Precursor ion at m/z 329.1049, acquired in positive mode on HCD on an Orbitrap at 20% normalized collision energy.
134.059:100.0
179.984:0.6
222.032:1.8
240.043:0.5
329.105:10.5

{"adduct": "[M+H]+", "candidate_formulas": "C10H18ClF5N2O2 (-0.2 ppm), C18H17ClN2O2 (-0.7 ppm), C15H21Cl2F3 (+1.2 ppm), C16H13FN4O3 (+1.4 ppm), C13H14F2N4O4 (-2.1 ppm); 32 CHNOPSFCl formulas within 5 ppm", "formula": "C18H17ClN2O2", "fragments": "134.059 C8H8NO+", "smiles": "Cc1cc(N)ccc1C(=O)N1CCCC(=O)c2cc(Cl)ccc21"}
